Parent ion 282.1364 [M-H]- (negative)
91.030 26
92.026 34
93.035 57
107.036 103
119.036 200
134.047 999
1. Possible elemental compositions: C12H26FNOS2 (-1.1 ppm), C15H17N5O (+1.3 ppm), C15H25NS2 (+2.9 ppm), C14H22ClN3O (-5.2 ppm); 17 CHNOPSFCl formulas within 10 ppm
2. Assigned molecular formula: C15H17N5O
3. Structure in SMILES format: CC(C)Oc1ccccc1CNc1ccc2nncn2n1
4. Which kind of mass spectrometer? Bruker timsTOF Pro 2
5. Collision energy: 40 eV
6. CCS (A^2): 169.8
